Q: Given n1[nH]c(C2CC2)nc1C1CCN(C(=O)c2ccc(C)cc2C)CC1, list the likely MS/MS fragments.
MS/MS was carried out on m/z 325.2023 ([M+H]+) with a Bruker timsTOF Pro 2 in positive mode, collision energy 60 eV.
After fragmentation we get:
Medium [5 to 30%]: 77.039 79.054 103.055. Strong [over 30%]: 105.070 133.065.
Ion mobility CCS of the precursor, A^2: 181.0
